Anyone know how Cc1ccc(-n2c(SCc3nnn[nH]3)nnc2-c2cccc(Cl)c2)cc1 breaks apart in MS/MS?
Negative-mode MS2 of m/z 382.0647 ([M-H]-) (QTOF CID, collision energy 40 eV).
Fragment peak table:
131.0607, 69 | 266.0501, 22 | 268.0653, 1000 | 300.0378, 703
CCS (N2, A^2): 190.1
